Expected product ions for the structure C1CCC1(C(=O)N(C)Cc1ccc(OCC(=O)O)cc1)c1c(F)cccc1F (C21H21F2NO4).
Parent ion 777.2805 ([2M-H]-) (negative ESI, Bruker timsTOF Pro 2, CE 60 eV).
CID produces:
388.1371:100, 224.0888:34, 204.0833:11, 176.0517:2, 119.0498:3
CCS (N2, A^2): 263.4
